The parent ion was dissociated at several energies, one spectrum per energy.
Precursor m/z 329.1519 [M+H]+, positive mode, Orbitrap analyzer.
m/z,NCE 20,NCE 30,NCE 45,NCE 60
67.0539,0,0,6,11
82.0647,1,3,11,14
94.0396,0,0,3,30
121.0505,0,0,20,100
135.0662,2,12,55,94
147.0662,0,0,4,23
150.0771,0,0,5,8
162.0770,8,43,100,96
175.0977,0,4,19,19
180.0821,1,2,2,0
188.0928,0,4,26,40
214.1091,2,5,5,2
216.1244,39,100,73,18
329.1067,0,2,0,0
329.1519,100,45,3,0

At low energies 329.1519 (C16H18FN6O+) dominates the spectrum; 121.0505 (C5H5N4+) does so at high energies.
Question: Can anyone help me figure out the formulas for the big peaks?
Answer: 216.1244 C11H14N5+, 188.0928 C9H10N5+, 175.0977 C9H11N4+, 162.0770 C7H8N5+, 147.0662 C7H7N4+, 135.0662 C6H7N4+, 121.0505 C5H5N4+, 82.0647 C5H8N+
Question: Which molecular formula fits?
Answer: C16H17FN6O
Question: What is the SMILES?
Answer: Cc1nnc2c(N3CCC(COc4ccc(F)cn4)C3)nccn12
